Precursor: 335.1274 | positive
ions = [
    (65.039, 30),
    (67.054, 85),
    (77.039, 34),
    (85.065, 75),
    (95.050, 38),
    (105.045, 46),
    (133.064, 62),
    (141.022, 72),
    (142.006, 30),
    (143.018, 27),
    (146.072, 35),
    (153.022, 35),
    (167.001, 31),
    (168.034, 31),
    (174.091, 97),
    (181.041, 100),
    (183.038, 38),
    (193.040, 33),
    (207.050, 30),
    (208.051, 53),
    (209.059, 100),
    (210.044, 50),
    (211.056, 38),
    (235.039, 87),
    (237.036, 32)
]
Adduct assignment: [M+H]+. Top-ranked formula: C16H19ClN4O2. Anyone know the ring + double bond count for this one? 9. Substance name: N-[3-chloro-4-(5-methyl-1H-1,2,4-triazol-3-yl)phenyl]-1-(2-methoxyethyl)cyclopropane-1-carboxamide. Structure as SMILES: COCCC1(C(=O)Nc2ccc(-c3n[nH]c(C)n3)c(Cl)c2)CC1. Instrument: Bruker timsTOF Pro 2. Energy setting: 60 eV. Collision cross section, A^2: 184.2.
